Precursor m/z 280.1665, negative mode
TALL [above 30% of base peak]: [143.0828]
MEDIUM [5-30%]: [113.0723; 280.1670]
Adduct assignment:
[M-H]-
Molecule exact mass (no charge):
281.1739
Assigned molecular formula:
C14H23N3O3
Major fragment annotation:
143.0828 C6H11N2O2-; 113.0723 C5H9N2O-
Structure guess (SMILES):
N1CCOC(C)C1C(=O)NCc1c(CC)noc1CC
Name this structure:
(2R,3S)-N-[(3,5-diethyl-1,2-oxazol-4-yl)methyl]-2-methylmorpholine-3-carboxamide
MS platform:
Bruker timsTOF Pro 2
Energy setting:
20 eV
CCS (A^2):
169.0
